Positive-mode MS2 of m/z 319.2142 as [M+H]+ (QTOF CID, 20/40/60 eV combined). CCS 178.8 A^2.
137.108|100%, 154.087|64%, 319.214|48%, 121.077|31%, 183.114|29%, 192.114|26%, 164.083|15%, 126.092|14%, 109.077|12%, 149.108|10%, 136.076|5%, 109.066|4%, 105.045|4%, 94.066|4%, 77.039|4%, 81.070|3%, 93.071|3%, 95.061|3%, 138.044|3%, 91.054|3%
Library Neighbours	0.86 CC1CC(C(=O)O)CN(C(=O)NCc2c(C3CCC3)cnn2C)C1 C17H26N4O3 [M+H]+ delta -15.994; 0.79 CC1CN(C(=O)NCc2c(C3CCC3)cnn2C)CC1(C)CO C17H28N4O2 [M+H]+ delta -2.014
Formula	C17H26N4O2
Precursor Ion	C17H27N4O2+
Fragments	192.114 C10H14N3O+; 183.114 C9H15N2O2+; 154.087 C8H12NO2+; 137.108 C8H13N2+; 121.077 C7H9N2+
Smiles	N(Cc1c(C2CCC2)cnn1C)C(=O)N1CCC2CCC(O)C21
